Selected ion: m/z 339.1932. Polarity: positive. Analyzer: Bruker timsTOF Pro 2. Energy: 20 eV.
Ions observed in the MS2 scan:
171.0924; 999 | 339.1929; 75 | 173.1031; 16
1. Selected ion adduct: [M+H]+
2. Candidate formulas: C10H24ClFN10 (+0.4 ppm), C18H22N6O (+1.2 ppm), C15H28F2N2O2S (+5.8 ppm); 36 CHNOPSFCl formulas within 10 ppm
3. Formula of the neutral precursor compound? C18H22N6O
4. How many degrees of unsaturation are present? 11
5. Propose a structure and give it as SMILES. COC1CN(Cc2cn(C)nc2-c2ccccc2)CC1c1c[nH]nn1
6. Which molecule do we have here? 4-[(3S,4S)-4-methoxy-1-[(1-methyl-3-phenyl-1H-pyrazol-4-yl)methyl]pyrrolidin-3-yl]-1H-1,2,3-triazole
